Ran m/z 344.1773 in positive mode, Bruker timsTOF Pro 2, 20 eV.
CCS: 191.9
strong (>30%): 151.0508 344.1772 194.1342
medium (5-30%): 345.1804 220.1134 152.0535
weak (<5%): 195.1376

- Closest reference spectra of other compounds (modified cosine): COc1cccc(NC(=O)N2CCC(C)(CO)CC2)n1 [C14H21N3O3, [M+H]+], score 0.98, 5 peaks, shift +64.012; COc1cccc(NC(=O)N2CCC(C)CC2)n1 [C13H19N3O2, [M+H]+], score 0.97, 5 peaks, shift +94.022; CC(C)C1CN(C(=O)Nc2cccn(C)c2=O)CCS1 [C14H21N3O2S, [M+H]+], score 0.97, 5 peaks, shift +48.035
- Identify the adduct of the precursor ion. [M+H]+
- Which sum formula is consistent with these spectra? C19H22FN3O2
- Formula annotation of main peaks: 220.1134 C13H15FNO+; 194.1342 C12H17FN+; 151.0508 C7H7N2O2+
- Structural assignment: COc1ncccc1NC(=O)N1CCC(Cc2cccc(F)c2)CC1
